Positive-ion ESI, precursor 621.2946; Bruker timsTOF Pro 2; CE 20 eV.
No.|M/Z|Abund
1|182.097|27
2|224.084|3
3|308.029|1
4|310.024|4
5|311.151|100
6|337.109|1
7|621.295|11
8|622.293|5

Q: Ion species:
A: [2M+H]+
Q: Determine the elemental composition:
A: C17H18N4O2
Q: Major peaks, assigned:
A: 311.151 C17H19N4O2+; 182.097 C13H12N+
Q: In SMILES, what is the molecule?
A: O=C1NCC(C(=O)N2CC=C(c3c[nH]c4ccccc34)CC2)N1
Q: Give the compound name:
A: 4-[4-(1H-indol-3-yl)-1,2,3,6-tetrahydropyridine-1-carbonyl]imidazolidin-2-one
